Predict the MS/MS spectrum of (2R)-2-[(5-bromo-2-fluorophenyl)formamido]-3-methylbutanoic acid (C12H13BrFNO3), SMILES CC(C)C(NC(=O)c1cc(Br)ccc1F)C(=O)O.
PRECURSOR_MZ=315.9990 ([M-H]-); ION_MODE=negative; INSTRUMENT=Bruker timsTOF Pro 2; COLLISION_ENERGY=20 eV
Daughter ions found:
large (30-100%): 78.920 [Br-]	172.941 [C6H3BrF-]	192.083 [C11H11FNO-]	315.999 [C12H12BrFNO3-]
medium (5-30%): 142.051 [C6H8NO3-]	208.948 [C8H4BrNO-]	252.002 [C11H11BrNO-]
small (0-5%): 172.076 [C11H10NO-]	295.991 [C12H11BrNO3-]
CCS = 165.6
